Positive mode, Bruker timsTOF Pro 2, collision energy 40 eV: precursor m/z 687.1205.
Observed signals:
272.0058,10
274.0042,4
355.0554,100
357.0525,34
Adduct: [2M+Na]+
Formula: C13H12ClF3N4O
Precursor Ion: C26H24Cl2F6N8NaO2+
